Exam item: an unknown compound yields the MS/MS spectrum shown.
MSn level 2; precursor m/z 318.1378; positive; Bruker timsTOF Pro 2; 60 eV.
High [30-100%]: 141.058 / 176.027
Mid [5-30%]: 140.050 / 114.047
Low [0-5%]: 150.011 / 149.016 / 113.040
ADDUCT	[M+H]+
FORMULA	C17H20ClN3O
SMILES	CN(C)C(=O)C1CCN(Cc2ccc(Cl)c3cccnc23)C1
